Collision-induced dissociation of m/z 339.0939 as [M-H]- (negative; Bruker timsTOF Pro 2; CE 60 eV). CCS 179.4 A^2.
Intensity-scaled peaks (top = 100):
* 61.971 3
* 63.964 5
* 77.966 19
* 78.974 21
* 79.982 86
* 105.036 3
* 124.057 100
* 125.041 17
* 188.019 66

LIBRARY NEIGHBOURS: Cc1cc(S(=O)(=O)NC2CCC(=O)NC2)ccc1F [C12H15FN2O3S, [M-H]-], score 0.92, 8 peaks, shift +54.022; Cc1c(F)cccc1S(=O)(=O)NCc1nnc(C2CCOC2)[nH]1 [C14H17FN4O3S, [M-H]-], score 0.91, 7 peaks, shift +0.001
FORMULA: C14H17FN4O3S
GROUPS: sulfonamide, benzene ring, aryl fluoride
SMILES: c1(S(=O)(=O)NCc2nnc(C3CCOC3)[nH]2)cc(F)ccc1C
